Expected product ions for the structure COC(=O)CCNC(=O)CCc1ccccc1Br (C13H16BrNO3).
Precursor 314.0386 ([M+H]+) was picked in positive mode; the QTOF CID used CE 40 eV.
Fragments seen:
> 30 % | 104.062 [C8H8+], 182.981 [C8H8Br+]
5–30 % | 103.054 [C8H7+], 104.071 [C4H10NO2+], 168.965 [C7H6Br+]
≤ 5 % | 78.047 [C6H6+], 210.976 [C9H8BrO+]
CCS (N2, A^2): 155.8
